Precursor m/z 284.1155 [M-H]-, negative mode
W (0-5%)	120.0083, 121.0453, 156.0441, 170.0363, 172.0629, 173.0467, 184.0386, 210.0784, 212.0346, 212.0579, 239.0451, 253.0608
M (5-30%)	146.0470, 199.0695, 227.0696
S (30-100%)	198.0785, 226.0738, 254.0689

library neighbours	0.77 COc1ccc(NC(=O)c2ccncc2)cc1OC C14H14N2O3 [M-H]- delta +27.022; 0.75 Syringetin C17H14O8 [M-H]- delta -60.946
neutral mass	285.1226
formula	C14H15N5O2
precursor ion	C14H14N5O2-
fragments	254.0689 C12H8N5O2-, 226.0738 C11H8N5O-, 210.0784 C11H8N5-, 146.0470 C6H4N5-
smiles	COc1ccc(Nc2ncnc3c2cnn3C)cc1OC
name	N-(3,4-dimethoxyphenyl)-1-methyl-1H-pyrazolo[3,4-d]pyrimidin-4-amine
instrument	Bruker timsTOF Pro 2
collision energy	40 eV
ccs	169.4
